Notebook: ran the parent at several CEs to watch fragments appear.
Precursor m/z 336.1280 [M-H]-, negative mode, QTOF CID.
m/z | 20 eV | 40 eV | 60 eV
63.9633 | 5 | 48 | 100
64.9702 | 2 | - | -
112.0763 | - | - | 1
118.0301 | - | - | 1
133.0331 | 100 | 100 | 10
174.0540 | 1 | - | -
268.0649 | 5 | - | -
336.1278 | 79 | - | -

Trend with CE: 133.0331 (C5H9O2S-) dominant early, 63.9633 (O2S-) dominant late.
{"formula": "C17H23NO4S", "smiles": "O=C(CCS(=O)(=O)C1CCCC1)NC1CCOc2ccccc21"}
